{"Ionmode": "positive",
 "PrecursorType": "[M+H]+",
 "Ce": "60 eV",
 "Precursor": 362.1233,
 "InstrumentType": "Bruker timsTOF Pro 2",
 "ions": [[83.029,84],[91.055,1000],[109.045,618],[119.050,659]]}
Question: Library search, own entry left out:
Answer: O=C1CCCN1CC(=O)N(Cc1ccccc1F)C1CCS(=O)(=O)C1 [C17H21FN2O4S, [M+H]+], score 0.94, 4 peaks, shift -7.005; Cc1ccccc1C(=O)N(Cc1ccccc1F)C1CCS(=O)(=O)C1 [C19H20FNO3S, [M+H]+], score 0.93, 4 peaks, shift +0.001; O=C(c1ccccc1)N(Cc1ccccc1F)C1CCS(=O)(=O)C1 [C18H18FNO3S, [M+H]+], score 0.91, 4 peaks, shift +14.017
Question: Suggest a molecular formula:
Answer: C19H20FNO3S
Question: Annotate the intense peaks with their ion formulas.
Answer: 109.045 C7H6F+; 91.055 C7H7+
Question: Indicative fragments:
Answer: 109.045 = fluorobenzyl; 91.055 = benzyl/tropylium
Question: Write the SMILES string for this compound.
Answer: Cc1ccc(C(=O)N(Cc2ccccc2F)C2CCS(=O)(=O)C2)cc1
